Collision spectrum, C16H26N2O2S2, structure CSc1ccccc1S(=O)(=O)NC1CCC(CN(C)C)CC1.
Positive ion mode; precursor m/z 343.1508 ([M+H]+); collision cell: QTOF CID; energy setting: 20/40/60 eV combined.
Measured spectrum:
m/z=67.0546, I=8 "C5H7+" | m/z=77.0389, I=3 "C6H5+" | m/z=93.0709, I=4 "C7H9+" |
m/z=95.0863, I=37 "C7H11+" | m/z=123.0272, I=9 "C7H7S+" | m/z=140.1442, I=21 "C9H18N+" |
m/z=186.9890, I=18 "C7H7O2S2+" | m/z=343.1514, I=100 "C16H27N2O2S2+"
